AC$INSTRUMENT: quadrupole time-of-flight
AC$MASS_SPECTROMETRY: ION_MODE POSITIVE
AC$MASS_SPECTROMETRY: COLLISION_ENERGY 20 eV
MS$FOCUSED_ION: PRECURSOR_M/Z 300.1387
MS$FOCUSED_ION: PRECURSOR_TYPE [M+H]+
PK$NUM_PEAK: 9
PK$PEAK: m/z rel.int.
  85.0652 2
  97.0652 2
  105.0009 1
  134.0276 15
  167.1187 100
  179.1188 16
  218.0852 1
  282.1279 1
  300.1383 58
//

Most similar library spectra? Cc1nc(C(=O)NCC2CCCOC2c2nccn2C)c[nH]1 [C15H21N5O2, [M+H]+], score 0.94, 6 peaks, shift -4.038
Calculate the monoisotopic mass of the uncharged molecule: 299.1304
Elemental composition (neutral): C13H21N3O3S
Present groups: sulfonamide; pyrazole
Structure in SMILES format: C1(c2ccnn2C)OCCCC1CNS(=O)(=O)C1CC1
Name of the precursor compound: N-{[(2R,3S)-2-(1-methyl-1H-pyrazol-5-yl)oxan-3-yl]methyl}cyclopropanesulfonamide
